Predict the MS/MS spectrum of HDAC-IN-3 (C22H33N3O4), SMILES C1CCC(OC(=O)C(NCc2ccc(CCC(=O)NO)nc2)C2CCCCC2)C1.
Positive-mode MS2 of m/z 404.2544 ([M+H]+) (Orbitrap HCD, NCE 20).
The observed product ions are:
++ (5–30 %): m/z 336.192 303.171 163.087
+++ (> 30 %): m/z 404.256 371.234 148.076
